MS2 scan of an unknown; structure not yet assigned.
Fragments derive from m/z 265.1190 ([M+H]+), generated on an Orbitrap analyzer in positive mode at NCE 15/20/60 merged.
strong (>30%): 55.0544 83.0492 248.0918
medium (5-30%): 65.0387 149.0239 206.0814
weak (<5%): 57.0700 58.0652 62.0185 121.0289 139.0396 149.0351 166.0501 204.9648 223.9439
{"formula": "C13H16N2O4", "smiles": "CC(C)(CC(N)=O)NC(=O)c1ccc(C(=O)O)cc1"}
